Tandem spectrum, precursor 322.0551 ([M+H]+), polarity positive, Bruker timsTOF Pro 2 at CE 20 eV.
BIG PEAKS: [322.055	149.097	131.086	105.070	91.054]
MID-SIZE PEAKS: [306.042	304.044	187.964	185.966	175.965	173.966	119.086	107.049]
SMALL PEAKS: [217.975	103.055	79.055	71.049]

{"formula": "C14H16BrN3O", "smiles": "N(c1ncc(Br)cn1)C(CO)C(C)c1ccccc1", "name": "2-[(5-bromopyrimidin-2-yl)amino]-3-phenylbutan-1-ol"}
